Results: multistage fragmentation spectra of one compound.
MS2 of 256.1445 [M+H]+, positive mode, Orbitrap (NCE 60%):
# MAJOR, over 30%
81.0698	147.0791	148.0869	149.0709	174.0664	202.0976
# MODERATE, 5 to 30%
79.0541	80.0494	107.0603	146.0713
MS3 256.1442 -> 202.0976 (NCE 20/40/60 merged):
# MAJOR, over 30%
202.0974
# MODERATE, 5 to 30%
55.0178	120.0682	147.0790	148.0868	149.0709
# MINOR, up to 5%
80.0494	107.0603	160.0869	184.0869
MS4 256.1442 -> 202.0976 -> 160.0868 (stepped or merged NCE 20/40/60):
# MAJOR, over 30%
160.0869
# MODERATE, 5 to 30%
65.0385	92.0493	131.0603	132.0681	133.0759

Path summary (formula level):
C15H18N3O+ -(C4H6)-> C11H12N3O+ -(C2H2O)-> C9H10N3+
Formula	C15H17N3O
Smiles	Cc1nc2ccc(NC(=O)C3CC4CC4C3)cc2[nH]1
